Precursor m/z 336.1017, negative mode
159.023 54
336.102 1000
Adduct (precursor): [M-H]-. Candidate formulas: C10H17ClF5N5 (-0.9 ppm), C15H19N3O4S (-1.9 ppm), C14H22F2NO2PS (+3.8 ppm); 35 CHNOPSFCl formulas within 5 ppm. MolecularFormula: C15H19N3O4S. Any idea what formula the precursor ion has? C15H18N3O4S-. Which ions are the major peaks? 159.023 C5H7N2O2S-. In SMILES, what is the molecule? Cc1cnn(C)c1S(=O)(=O)Nc1ccc(CCCC(=O)O)cc1. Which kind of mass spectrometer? Orbitrap ID-X. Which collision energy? NCE 20.
